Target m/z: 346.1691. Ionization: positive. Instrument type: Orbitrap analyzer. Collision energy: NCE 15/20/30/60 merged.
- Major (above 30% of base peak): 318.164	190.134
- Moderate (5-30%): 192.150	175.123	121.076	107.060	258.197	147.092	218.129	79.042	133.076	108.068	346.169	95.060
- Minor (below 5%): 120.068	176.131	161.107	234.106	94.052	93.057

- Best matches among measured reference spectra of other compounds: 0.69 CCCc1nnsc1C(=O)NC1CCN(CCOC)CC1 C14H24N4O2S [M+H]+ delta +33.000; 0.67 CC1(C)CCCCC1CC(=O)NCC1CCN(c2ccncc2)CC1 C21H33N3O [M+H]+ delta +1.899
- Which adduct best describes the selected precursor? [M+H]+
- Formula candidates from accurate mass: C17H23N5OS (-1.5 ppm), C14H21F2N5O3 (+1.7 ppm), C12H23F4N5S (+2.3 ppm), C19H24ClN3O (+3.0 ppm), C17H20FN5O2 (+5.0 ppm); 23 CHNOPSFCl formulas within 5 ppm
- Which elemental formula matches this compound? C17H23N5OS
- Identify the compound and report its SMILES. CCCc1nnsc1C(=O)NCC1CCN(c2ccncc2)CC1
